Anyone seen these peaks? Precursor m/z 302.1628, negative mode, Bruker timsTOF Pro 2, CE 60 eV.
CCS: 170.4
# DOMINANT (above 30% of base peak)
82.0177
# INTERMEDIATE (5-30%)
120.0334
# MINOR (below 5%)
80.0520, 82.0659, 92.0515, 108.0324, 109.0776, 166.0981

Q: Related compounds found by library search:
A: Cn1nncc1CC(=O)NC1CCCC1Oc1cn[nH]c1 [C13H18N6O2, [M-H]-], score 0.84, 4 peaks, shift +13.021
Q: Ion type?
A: [M-H]-
Q: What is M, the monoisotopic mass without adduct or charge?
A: 303.1695
Q: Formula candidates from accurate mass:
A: C7H23ClFN9O (+0.9 ppm), C15H21N5O2 (+1.8 ppm), C12H22FN5O3 (-2.0 ppm), C13H26N3O3P (-3.6 ppm), C9H23F2N5O4 (-5.7 ppm); 14 CHNOPSFCl formulas within 10 ppm
Q: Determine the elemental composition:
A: C15H21N5O2
Q: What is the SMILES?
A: Cc1c(CC(=O)NC2CCCC2Oc2cn[nH]c2)cnn1C
